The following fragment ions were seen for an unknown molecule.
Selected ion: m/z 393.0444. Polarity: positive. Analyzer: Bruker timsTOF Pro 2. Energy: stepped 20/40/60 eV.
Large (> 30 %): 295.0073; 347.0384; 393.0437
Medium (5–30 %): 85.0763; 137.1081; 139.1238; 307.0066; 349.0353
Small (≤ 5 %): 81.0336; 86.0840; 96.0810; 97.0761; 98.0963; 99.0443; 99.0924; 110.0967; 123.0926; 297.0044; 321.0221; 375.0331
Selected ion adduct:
[M+H]+
Determine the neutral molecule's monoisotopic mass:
392.0364
Precursor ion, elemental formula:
C15H19Cl2N2O4S+
For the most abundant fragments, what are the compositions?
347.0384 C14H17Cl2N2O2S+, 307.0066 C11H13Cl2N2O2S+, 295.0073 C10H13Cl2N2O2S+, 139.1238 C8H15N2+, 137.1081 C8H13N2+, 99.0443 C5H7O2+, 96.0810 C6H10N+, 85.0763 C4H9N2+
Identify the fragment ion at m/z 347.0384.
C14H17Cl2N2O2S+
What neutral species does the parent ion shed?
CH2O2 (formic acid (or H2O + CO)) to 347.0384
Based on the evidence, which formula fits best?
C15H18Cl2N2O4S
Rings/DBs:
7
Moieties:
carboxylic acid, tertiary amine, sulfonamide, benzene ring, piperazine, aryl chloride
Structure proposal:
O=C(O)C(C1CC1)N1CCN(S(=O)(=O)c2ccc(Cl)c(Cl)c2)CC1
